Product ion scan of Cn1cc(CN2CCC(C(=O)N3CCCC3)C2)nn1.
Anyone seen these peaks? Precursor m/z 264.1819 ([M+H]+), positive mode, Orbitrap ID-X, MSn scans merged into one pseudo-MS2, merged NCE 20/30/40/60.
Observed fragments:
55.054;31 | 56.013;21 | 68.049;20 | 82.065;50 | 84.081;20 | 97.076;71 | 98.060;42 | 140.107;91 | 165.102;28 | 181.133;82 | 236.176;18 | 264.182;100
